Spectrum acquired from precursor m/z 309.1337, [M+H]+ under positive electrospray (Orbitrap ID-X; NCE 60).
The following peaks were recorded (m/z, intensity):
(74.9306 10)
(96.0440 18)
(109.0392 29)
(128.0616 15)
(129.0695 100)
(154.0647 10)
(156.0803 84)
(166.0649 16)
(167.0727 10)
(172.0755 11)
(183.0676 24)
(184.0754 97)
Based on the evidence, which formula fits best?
C17H16N4O2
Inferred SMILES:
Cn1nccc1C(=O)NCc1cccnc1Oc1ccccc1
Q: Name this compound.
1-METHYL-N-[(2-PHENOXYPYRIDIN-3-YL)METHYL]-1H-PYRAZOLE-5-CARBOXAMIDE
